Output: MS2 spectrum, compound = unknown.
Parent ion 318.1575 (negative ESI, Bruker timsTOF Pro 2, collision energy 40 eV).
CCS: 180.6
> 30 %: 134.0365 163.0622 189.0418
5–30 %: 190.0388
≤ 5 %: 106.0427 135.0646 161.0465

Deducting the [M-H]- adduct from the precursor gives 318.1575 + 1.0073 = 319.1648 Da.
10 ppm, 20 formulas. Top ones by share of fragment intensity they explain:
C15H21N5O3 +1.1 ppm, 100%
C15H29NO2S2 +2.5 ppm, 79%
C11H25F3N3O2P +3.5 ppm, 80%
C13H26N3O4P -4.1 ppm, 79%
C13H20F3N5O +8.7 ppm, 96%
Formula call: C15H21N5O3 | +1.1 ppm | RDBE 8
Peak-by-peak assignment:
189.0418 C8H5N4O2-, loss of C7H15NO
163.0622 C7H7N4O-, loss of C8H13NO2
161.0465 C7H5N4O-, loss of C8H15NO2
134.0365 C6H4N3O-, loss of C9H16N2O2
Fragment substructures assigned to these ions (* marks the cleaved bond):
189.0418 *C(=O)NCc1nc(-c2ccco2)n[nH]1
163.0622 *NCc1nc(-c2ccco2)n[nH]1
161.0465 *NCc1nc(-c2ccco2)n[nH]1
134.0365 *c1nc(-c2ccco2)n[nH]1
So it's O=C(NCc1nc(-c2ccco2)n[nH]1)N1CCCCC1CCO, which fits C15H21N5O3.
